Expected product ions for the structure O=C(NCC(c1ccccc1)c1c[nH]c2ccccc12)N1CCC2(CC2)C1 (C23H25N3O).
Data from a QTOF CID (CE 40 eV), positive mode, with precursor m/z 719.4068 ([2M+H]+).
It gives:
360.2078 (100), 243.1496 (77), 220.1129 (69), 98.0967 (24), 124.0760 (19), 263.1183 (10), 141.1027 (10), 208.1127 (8)
